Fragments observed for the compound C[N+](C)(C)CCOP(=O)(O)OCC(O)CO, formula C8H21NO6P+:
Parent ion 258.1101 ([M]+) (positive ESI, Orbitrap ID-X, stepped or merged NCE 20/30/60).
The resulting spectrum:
45.0334 , 8 = C2H5O+;
60.0806 , 16 = C3H10N+;
71.0728 , 7 = C4H9N+;
86.0962 , 28 = C5H12N+;
98.9840 , 10 = H4O4P+;
104.1068 , 100 = C5H14NO+;
124.9996 , 27 = C2H6O4P+;
184.0734 , 12 = C5H15NO4P+;
258.1104 , 21 = C8H21NO6P+
